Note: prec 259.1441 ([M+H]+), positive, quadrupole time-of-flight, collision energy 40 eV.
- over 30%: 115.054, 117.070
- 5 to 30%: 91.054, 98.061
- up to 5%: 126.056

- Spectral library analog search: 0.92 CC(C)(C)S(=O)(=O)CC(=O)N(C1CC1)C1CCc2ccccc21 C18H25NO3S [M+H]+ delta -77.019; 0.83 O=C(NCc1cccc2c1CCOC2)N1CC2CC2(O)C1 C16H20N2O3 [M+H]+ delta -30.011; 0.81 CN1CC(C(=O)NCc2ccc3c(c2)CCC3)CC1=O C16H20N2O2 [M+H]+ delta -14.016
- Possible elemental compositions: C15H18N2O2 (0.0 ppm), C7H20ClFN6O (-1.1 ppm), C10H21F3N2S (-3.6 ppm), C13H17F3N2 (+9.5 ppm); 14 CHNOPSFCl formulas within 10 ppm
- Molecular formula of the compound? C15H18N2O2
- Elucidated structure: CN1CC(C(=O)NCC=Cc2ccccc2)CC1=O
